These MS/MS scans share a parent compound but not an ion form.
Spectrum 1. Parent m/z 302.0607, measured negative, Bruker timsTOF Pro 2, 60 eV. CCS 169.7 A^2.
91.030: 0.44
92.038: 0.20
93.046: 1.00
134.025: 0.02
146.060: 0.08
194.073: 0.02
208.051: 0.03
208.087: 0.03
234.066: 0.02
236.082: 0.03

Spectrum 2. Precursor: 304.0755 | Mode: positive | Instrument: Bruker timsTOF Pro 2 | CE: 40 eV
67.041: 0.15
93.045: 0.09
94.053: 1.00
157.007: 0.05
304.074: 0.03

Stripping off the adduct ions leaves 303.0680 from 302.0607 as [M-H]-; 303.0682 from 304.0755 as [M+H]+.
FORMULA: C14H13N3O3S
FRAGMENTS: from the [M+H]+ precursor, 157.007 C5H5N2O2S+; 94.053 C5H6N2+; 93.045 C5H5N2+
SMILES: O=C1CCc2cc(S(=O)(=O)Nc3cccnc3)ccc2N1
NAME: 2-oxo-N-(pyridin-3-yl)-1,2,3,4-tetrahydroquinoline-6-sulfonamide
